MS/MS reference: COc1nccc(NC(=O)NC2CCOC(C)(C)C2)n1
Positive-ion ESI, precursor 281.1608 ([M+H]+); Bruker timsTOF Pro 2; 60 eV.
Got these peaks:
66.034 34 C4H4N+
67.030 73 C3H3N2+
68.014 25 C3H2NO+
69.045 37 C3H5N2+
81.045 55 C4H5N2+
82.029 85 C4H4NO+
83.061 97 C4H7N2+
94.040 272 C4H4N3+
95.025 295 C4H3N2O+
108.056 37 C5H6N3+
109.040 999 C5H5N2O+
126.067 445 C5H8N3O+
